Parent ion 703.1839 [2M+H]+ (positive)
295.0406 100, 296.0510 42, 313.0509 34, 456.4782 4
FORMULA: C15H17N3O5S
INSTRUMENT: Bruker timsTOF Pro 2
COLLISION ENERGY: 60 eV
CCS: 240.4
